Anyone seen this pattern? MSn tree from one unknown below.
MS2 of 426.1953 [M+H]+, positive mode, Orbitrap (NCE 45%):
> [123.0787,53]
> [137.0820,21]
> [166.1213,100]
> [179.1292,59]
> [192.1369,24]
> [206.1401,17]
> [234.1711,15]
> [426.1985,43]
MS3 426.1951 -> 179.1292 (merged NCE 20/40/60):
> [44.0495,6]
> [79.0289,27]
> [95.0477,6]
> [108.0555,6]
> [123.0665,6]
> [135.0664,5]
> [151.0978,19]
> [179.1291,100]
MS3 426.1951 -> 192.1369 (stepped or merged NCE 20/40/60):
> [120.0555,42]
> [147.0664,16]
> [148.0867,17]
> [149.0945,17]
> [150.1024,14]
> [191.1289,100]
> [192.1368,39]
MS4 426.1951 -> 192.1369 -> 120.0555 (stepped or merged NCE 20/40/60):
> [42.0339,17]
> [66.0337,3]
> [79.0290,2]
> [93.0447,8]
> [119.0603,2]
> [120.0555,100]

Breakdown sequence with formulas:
C22H28N5O2S+ -(C13H13NO2S)-> C9H15N4+
C22H28N5O2S+ -(C12H12NO2S)-> C10H16N4+ -(C4H10N)-> C6H6N3+
Assigned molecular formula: C22H27N5O2S. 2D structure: CCN(CC)c1ccc(N2CCN(S(=O)(=O)c3ccc4ccccc4c3)CC2)nn1.
